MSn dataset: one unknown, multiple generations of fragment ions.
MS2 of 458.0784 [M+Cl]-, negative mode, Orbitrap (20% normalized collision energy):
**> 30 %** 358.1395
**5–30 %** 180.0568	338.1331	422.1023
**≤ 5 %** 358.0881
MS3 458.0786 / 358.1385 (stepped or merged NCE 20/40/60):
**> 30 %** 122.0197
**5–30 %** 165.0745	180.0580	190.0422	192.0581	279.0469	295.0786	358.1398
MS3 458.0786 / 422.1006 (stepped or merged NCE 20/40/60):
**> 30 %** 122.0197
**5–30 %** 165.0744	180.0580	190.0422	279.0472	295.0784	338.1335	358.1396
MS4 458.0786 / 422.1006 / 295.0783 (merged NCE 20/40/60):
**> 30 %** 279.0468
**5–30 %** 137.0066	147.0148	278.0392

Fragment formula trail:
C19H22ClFN3O3S2-, minus ClHO2S gives C19H21FN3OS-
C19H22ClFN3O3S2-, minus ClH gives C19H21FN3O3S2-
Question: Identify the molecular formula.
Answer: C19H22FN3O3S2
Question: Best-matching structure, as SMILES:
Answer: CC(C)Sc1ccc(CC(=O)Nc2cc3c(cc2F)N(C)S(=O)(=O)N3C)cc1
